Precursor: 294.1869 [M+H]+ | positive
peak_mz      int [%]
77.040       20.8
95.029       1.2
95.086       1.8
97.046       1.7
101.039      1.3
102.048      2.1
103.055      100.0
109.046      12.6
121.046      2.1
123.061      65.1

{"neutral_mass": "293.1791", "candidate_formulas": "C17H24FNO2 (+1.8 ppm), C17H27NOS (-5.8 ppm), C10H21F2N7O (+7.0 ppm), C12H27N3O3S (+7.9 ppm), C14H28FNO2S (-9.7 ppm); 10 CHNOPSFCl formulas within 10 ppm", "formula": "C17H24FNO2", "diagnostic_ions": "109.046 = fluorobenzyl", "smiles": "CC1CC(CNC(=O)CC(C)c2ccc(F)cc2)C(C)O1", "name": "N-[(2,5-dimethyloxolan-3-yl)methyl]-3-(4-fluorophenyl)butanamide", "instrument": "Bruker timsTOF Pro 2", "collision_energy": "60 eV", "ccs": "168.9"}
